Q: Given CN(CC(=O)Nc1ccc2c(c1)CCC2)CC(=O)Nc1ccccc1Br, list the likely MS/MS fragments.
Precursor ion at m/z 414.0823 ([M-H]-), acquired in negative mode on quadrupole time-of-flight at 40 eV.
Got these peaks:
strong (>30%): 78.9191 [Br-] 169.9611 [C6H5BrN-]
medium (5-30%): 132.0814 [C9H10N-]
weak (<5%): 90.0360 [C6H4N-]
Collision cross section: 195.8
